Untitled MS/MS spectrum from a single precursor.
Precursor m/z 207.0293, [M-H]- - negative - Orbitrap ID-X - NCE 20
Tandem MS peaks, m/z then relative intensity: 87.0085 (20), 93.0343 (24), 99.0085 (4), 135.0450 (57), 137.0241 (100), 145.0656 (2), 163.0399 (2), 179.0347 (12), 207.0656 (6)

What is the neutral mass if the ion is [M-H]-? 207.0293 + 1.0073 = 208.0366 Da.
Against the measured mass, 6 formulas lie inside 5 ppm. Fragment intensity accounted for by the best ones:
C5H9ClN4O3 +1.2 ppm, 11%
C8H10F2O2S -1.8 ppm, 99%
C10H8O5 -2.9 ppm, 99%
Candidate C10H8O5 preferred (-2.9 ppm, RDBE 7); candidates such as C8H10F2O2S achieve the same coverage only with more heteroatom kinds.
Given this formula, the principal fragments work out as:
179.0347 C9H7O4-, loss of carbon monoxide (CO)
137.0241 C7H5O3-, loss of C3H2O2
135.0450 C8H7O2-, loss of C2O3
93.0343 C6H5O-, loss of C4H2O4
87.0085 C3H3O3-, loss of C7H4O2
Fragment-to-structure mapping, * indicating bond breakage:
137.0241 *Oc1cccc(C(=O)O)c1
93.0343 *Oc1cccc(*)c1
87.0085 *OC(=C)C(=O)O
What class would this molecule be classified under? Benzenoids > Benzene and substituted derivatives > Phenoxyacetic acid derivatives
Most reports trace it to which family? Streptomycetaceae
On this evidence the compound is 3-[(1-Carboxyvinyl)oxy]benzoic acid (C10H8O5), SMILES C=C(Oc1cccc(C(=O)O)c1)C(=O)O.
